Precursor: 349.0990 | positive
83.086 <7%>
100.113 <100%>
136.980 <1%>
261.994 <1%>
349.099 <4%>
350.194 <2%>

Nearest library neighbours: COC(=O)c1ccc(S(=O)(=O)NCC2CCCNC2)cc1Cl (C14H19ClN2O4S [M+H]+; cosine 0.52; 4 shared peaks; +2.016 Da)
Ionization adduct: [M+H]+
State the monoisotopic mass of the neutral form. 348.0911
From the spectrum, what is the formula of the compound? C14H21ClN2O4S
Contained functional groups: ester, methoxy, primary amine, sulfonamide, benzene ring, aryl chloride
SMILES: CCC(CC)(CN)NS(=O)(=O)c1ccc(C(=O)OC)c(Cl)c1
MS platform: Bruker timsTOF Pro 2
Which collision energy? stepped 20/40/60 eV
Collision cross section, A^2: 185.5
